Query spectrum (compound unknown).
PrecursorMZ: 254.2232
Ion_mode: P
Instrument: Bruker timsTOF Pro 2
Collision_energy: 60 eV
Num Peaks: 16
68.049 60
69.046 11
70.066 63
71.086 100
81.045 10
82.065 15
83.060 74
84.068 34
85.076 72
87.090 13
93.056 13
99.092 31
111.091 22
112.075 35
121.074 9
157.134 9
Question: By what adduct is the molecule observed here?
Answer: [M+H]+
Question: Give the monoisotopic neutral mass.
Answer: 253.2154
Question: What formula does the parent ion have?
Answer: C14H28N3O+
Question: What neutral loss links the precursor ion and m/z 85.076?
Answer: C10H19NO
Question: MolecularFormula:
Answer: C14H27N3O
Question: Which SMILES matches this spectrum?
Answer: CCC(C)(C)C(=O)N1CCN(C2CCNC2)CC1
Question: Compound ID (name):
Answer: 2,2-dimethyl-1-[4-(pyrrolidin-3-yl)piperazin-1-yl]butan-1-one
